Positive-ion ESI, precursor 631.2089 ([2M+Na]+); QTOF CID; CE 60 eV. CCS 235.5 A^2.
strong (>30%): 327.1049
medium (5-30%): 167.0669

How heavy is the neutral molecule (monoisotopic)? 304.1091. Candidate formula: C15H17ClN4O.
